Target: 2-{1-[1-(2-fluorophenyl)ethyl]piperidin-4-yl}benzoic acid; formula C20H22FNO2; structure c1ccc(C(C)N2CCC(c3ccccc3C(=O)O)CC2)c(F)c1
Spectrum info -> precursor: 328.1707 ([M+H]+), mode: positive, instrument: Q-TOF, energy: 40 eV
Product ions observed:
STRONG, above 30% of base peak | 103.055 [C8H7+],123.061 [C8H8F+],143.086 [C11H11+]
MEDIUM, 5-30% | 77.039,117.071,128.063,170.097,188.108,206.118 [C12H16NO2+]
WEAK, below 5% | 115.055 [C9H7+]
CCS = 175.8
